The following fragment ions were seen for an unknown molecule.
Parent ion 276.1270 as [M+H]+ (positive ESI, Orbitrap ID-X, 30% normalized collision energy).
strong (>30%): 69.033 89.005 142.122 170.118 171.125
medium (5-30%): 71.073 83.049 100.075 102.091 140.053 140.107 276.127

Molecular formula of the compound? C12H21NO4S
SMILES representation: N1(C(=O)C(C)(C)S(=O)(=O)C2CC2)CCC(OC)C1
